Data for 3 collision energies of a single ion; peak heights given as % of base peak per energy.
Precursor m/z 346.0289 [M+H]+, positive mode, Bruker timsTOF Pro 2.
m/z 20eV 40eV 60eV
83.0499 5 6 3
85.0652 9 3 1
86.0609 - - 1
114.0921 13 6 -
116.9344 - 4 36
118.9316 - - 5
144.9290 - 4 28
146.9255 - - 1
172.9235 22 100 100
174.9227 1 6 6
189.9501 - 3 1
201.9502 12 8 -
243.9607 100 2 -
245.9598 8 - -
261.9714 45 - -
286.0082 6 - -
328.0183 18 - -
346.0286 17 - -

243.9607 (C8H7BrNO3+) dominates at low energy and 172.9235 (C5H2BrO2+) at high energy.
Assign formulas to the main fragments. 328.0183 C13H15BrNO4+; 261.9714 C8H9BrNO4+; 243.9607 C8H7BrNO3+; 201.9502 C6H5BrNO2+; 172.9235 C5H2BrO2+; 144.9290 C4H2BrO+; 116.9344 C3H2Br+; 114.0921 C6H12NO+. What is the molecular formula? C13H16BrNO5. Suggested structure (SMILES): O=C(O)CCN(C(=O)c1coc(Br)c1)C1CCOCC1. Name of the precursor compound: 3-[1-(5-bromofuran-3-yl)-N-(oxan-4-yl)formamido]propanoic acid.
